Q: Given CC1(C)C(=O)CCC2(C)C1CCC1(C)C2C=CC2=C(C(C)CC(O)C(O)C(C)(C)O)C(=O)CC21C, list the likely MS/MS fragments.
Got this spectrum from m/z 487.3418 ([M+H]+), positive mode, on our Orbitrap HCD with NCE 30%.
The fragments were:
+++, > 30 %: 397.273 [C26H37O3+]. ++, 5–30 %: 353.247 [C24H33O2+] 395.258 [C26H35O3+] 451.321 [C30H43O3+] 469.331 [C30H45O4+]. +, ≤ 5 %: 367.263 [C25H35O2+] 381.279 [C26H37O2+] 433.310 [C30H41O2+].
